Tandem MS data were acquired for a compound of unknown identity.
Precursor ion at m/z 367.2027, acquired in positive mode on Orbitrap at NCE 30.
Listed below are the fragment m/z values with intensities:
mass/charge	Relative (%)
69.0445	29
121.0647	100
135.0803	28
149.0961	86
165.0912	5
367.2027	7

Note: [M+H]+ assumed; M = 367.2027 - 1.0073 = 366.1954 Da.
Candidate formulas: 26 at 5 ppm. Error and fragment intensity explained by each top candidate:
C19H27FN2O4 -0.2 ppm, 100%
C15H26N8OS +1.1 ppm, 100%
C12H27FN8O2S -2.0 ppm, 100%
C22H26N2O3 +3.0 ppm, 100%
C12H24F2N8O3 +4.0 ppm, 100%
Fragment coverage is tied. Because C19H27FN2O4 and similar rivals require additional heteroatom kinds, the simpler C22H26N2O3 is chosen (+3.0 ppm; RDBE 11).
Peak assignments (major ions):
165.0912 C10H13O2+, loss of C12H14N2O
149.0961 C10H13O+, loss of C12H14N2O2
135.0803 C9H11O+, loss of C13H16N2O2
121.0647 C8H9O+, loss of C14H18N2O2; methoxybenzyl
69.0445 C3H5N2+, loss of C19H22O3
Parts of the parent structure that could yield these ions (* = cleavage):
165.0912 *OCCCc1ccc(OC)cc1
149.0961 *CCCc1ccc(OC)cc1
135.0803 *CCc1ccc(OC)cc1
121.0647 *Cc1ccc(OC)cc1
We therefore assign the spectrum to COc1ccc(CCCOC(Cn2ccnc2)c2ccc(OC)cc2)cc1, a compound of formula C22H26N2O3.
